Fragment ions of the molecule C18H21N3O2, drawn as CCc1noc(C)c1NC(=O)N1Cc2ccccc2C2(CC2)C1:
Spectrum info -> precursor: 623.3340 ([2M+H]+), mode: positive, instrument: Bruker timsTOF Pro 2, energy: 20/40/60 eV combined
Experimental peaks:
strong (>30%): 312.1720
medium (5-30%): 128.0618 143.0853 158.0967 160.1095 186.0902 215.1175
CCS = 242.4
